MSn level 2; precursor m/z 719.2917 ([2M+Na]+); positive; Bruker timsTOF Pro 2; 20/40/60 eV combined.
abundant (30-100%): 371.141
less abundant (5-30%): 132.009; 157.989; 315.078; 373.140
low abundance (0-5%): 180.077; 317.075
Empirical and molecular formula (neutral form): C18H24N2O3S
For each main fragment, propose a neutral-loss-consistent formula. 157.989 C3H5NNaO3S+; 132.009 C2H7NNaO2S+
Structure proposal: CC(C)(C)S(=O)(=O)CCNC(=O)NCc1ccc2ccccc2c1
Substance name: 3-[2-(2-methylpropane-2-sulfonyl)ethyl]-1-[(naphthalen-2-yl)methyl]urea
